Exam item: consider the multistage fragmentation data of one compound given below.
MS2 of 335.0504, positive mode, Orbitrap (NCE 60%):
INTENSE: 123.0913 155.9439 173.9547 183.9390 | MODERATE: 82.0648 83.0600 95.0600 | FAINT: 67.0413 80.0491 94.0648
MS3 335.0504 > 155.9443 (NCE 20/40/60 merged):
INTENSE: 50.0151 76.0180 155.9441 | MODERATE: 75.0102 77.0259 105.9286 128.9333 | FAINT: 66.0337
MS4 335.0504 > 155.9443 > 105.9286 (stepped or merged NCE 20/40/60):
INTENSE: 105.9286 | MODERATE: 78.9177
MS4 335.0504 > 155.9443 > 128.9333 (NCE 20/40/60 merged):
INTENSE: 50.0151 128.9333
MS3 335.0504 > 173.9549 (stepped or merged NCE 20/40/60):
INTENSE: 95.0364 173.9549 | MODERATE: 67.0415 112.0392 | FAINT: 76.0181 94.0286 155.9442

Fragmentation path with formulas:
C14H16BrN4O+ -(C9H13N3O)-> C5H3BrN+ -(C4H2)-> CHBrN+
C14H16BrN4O+ -(C9H13N3O)-> C5H3BrN+ -(CHN)-> C4H2Br+
Precursor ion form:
[M+H]+
Give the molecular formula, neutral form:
C14H15BrN4O
Elucidated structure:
Cc1nccn1CC1CN(C(=O)c2cncc(Br)c2)C1
